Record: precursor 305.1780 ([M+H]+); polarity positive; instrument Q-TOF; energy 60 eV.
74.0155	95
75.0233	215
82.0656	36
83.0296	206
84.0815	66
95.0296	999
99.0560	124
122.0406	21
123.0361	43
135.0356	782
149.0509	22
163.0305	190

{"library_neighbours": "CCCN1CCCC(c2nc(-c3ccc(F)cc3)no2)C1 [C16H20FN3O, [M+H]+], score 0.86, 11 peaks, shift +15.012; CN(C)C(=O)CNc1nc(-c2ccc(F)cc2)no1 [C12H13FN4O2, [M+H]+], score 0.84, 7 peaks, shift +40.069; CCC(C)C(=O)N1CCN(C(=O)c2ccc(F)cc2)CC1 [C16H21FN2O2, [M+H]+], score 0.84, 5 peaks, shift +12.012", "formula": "C16H21FN4O", "fragments": "163.0305 C8H4FN2O+, 135.0356 C7H4FN2+, 95.0296 C6H4F+, 84.0815 C5H10N+, 75.0233 C6H3+", "diagnostic_ions": "84.0815 = tetrahydropyridinium (piperidine type)", "rdbe": "8", "smiles": "CC(C)NC1CCN(c2nc(-c3ccc(F)cc3)no2)CC1", "name": "1-[3-(4-fluorophenyl)-1,2,4-oxadiazol-5-yl]-N-(propan-2-yl)piperidin-4-amine"}
